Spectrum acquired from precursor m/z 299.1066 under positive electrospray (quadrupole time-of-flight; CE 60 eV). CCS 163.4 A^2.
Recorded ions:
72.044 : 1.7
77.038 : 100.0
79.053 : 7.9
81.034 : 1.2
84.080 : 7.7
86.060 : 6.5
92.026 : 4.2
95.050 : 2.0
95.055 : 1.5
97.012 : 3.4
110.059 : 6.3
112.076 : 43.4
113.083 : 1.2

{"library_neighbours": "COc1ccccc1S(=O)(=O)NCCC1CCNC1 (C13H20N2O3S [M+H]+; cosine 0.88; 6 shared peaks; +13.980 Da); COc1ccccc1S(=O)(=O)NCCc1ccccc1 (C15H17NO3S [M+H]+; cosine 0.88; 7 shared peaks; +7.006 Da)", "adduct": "[M+H]+", "neutral_mass": "298.0987", "formula": "C13H18N2O4S", "diagnostic_ions": "84.080 = tetrahydropyridinium (piperidine type), 77.038 = phenyl", "smiles": "COc1ccccc1S(=O)(=O)NC1CCN(C)C(=O)C1"}
